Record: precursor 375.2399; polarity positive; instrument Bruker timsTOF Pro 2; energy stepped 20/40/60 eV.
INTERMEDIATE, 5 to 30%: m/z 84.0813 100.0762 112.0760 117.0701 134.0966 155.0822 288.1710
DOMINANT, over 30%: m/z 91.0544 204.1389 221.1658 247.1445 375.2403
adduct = [M+H]+
formula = C20H30N4O3
name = 3-(1-methyl-6-oxopiperidin-3-yl)-1-[1-(morpholin-4-yl)-3-phenylpropan-2-yl]urea
smiles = CN1CC(NC(=O)NC(Cc2ccccc2)CN2CCOCC2)CCC1=O
